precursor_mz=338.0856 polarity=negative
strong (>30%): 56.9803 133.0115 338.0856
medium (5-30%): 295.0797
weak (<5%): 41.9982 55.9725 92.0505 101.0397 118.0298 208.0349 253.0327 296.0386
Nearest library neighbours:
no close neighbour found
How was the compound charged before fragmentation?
[M-H]-
Formula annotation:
C19H17NO3S
Key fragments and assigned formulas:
133.0115 C8H5S-, 41.9982 CNO-
Identify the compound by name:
propyl 4-[(1-benzothien-3-ylcarbonyl)amino]benzoate
Deduced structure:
CCCOC(=O)c1ccc(NC(=O)c2csc3ccccc23)cc1
Which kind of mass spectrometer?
Orbitrap ID-X, MSn scans merged into one pseudo-MS2
Energy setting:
NCE 20/40/45/60 merged
